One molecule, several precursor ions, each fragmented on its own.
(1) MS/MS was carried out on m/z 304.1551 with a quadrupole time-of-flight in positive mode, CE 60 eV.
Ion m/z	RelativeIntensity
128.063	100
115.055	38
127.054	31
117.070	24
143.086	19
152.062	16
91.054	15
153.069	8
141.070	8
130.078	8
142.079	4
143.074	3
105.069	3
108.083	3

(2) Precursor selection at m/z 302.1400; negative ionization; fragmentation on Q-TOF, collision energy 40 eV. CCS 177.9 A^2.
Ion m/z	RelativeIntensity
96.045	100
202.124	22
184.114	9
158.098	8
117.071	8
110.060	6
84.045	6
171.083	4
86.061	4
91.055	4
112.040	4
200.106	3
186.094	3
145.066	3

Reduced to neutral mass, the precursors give 303.1478 from 304.1551 as [M+H]+; 303.1473 from 302.1400 as [M-H]-.
Formula	C17H21NO4
Fragments	from the [M+H]+ precursor, 143.086 C11H11+, 128.063 C10H8+, 127.054 C10H7+, 117.070 C9H9+, 115.055 C9H7+
Smiles	O=C(O)c1ccccc1C1CCN(C(=O)C2CC(O)C2)CC1
